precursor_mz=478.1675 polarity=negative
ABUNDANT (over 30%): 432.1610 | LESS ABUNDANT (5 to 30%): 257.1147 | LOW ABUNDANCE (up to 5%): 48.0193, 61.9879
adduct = [M+HCOO]-
neutral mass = 433.1685
formula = C22H23N7OS
fragments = 432.1610 C22H22N7OS-; 257.1147 C12H13N6O-
smiles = Cc1cc(C)n(-c2cc(NCCNC(=O)c3sc(-c4ccccc4)nc3C)ncn2)n1
instrument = Orbitrap ID-X
collision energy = NCE 15
